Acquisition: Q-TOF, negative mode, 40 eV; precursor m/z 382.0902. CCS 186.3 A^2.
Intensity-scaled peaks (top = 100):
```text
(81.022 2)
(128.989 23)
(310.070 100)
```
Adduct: [M-H]-
Formula: C16H21N3O4S2
Smiles: CCn1cc(S(=O)(=O)N2CCN(Cc3cccs3)CC2)cc1C(=O)O
Name: 1-ethyl-4-({4-[(thiophen-2-yl)methyl]piperazin-1-yl}sulfonyl)-1H-pyrrole-2-carboxylic acid
